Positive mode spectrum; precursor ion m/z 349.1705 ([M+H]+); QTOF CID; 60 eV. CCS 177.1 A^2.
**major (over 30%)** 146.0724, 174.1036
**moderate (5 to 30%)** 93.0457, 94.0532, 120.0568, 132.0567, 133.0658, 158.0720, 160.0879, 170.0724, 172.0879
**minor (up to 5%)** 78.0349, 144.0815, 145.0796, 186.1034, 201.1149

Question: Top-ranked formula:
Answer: C17H24N4O2S
Question: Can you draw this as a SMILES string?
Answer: CC(C)C1(S(=O)(=O)N2CCCC(c3nnc4ccccn34)C2)CC1
